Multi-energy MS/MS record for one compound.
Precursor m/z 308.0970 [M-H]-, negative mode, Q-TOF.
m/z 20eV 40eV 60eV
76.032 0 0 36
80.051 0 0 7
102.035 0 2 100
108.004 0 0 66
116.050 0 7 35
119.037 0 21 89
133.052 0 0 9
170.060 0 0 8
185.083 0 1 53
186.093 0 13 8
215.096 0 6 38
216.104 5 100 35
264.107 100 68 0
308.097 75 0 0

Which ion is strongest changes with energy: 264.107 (C14H18NO2S-) at the low end, 102.035 (C7H4N-) at the high end.
formula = C15H19NO4S
smiles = CSC1(CNC(=O)c2ccc(C(=O)O)cc2)CCOCC1
name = 4-({[4-(methylsulfanyl)oxan-4-yl]methyl}carbamoyl)benzoic acid
